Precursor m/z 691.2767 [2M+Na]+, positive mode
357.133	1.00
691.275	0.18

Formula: C19H18N4O2
Precursor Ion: C38H36N8NaO4+
Instrument: Bruker timsTOF Pro 2
Collision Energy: 20 eV
Ccs: 246.8
